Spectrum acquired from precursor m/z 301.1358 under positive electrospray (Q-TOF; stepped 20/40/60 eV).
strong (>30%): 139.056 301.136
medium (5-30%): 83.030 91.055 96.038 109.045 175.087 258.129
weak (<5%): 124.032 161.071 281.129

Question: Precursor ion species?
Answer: [M+H]+
Question: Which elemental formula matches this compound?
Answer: C17H17FN2O2
Question: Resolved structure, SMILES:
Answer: COc1ccc(F)c(CNc2ccc3c(c2)C(=O)NCC3)c1
